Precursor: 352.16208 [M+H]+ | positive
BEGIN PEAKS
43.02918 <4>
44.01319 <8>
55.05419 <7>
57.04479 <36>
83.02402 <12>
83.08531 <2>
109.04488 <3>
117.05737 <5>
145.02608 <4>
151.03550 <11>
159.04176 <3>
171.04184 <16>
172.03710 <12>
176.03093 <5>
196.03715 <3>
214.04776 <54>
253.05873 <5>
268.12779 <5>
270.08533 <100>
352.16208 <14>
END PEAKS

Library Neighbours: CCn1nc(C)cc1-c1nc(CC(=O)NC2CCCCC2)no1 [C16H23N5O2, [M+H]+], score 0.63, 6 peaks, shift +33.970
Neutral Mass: 351.1558
Candidate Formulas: C18H20F3N3O (-3.0 ppm), C12H25ClF3N3O3 (+3.3 ppm), C20H24ClF2N (-4.9 ppm); 26 CHNOPSFCl formulas within 5 ppm
Formula: C18H20F3N3O
Groups: methoxy, benzene ring, pyrimidine, trifluoromethyl
Smiles: COc1cc(-c2ccc(C(F)(F)F)cc2)nc(NC2CCCCC2)n1
Instrument: Orbitrap ID-X, MSn scans merged into one pseudo-MS2
Collision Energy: merged NCE 20/40/45/60
